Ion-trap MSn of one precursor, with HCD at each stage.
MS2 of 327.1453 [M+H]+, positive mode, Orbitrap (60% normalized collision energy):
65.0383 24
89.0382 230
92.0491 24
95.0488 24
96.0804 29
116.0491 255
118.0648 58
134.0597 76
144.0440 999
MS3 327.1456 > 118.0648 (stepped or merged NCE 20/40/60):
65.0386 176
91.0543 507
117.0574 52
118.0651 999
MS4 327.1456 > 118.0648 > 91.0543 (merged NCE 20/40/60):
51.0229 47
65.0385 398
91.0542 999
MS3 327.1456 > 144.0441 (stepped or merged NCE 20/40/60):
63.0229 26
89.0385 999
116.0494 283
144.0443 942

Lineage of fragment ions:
C17H19N4O3+ -(C9H11N3O3)-> C8H8N+ -(CHN)-> C7H7+
C17H19N4O3+ -(C8H13N3O2)-> C9H6NO+
FORMULA: C17H18N4O3
SMILES: O=C1NC(=O)C2(CCCCC2NC(=O)c2cc3ccccc3[nH]2)N1
